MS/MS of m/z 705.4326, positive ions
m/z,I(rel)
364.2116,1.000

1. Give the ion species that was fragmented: [2M+Na]+
2. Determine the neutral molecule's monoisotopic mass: 341.2216
3. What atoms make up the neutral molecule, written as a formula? C19H27N5O
4. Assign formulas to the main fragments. 364.2116 C19H27N5NaO+
5. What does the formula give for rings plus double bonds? 9
6. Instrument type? Bruker timsTOF Pro 2
7. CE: 40 eV
8. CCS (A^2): 286.4
